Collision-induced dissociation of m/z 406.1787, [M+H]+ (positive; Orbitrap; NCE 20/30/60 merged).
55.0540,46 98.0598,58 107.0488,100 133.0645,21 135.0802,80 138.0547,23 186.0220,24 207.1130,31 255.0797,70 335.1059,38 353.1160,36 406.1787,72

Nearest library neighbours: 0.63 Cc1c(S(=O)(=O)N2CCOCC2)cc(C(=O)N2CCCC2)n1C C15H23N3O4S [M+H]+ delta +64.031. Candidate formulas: C20H27N3O4S (-2.0 ppm), C12H29ClFN7O3S (-2.7 ppm), C16H20F5N7 (+3.4 ppm); 58 CHNOPSFCl formulas within 5 ppm. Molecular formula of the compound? C20H27N3O4S. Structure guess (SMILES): CCOc1ccc(CNS(=O)(=O)c2cc(C(=O)N3CCCC3)n(C)c2C)cc1. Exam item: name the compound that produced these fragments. N-[(4-ETHOXYPHENYL)METHYL]-1,2-DIMETHYL-5-(PYRROLIDINE-1-CARBONYL)-1H-PYRROLE-3-SULFONAMIDE.
